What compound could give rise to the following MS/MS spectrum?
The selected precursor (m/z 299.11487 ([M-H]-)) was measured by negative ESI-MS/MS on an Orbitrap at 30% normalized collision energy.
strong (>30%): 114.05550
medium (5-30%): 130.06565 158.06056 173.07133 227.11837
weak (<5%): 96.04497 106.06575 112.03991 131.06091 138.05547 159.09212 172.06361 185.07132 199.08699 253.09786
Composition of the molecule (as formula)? C15H16N4O3. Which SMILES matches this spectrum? Cc1cccc(-n2cc(C(=O)N3CCC(C(=O)O)C3)nn2)c1.
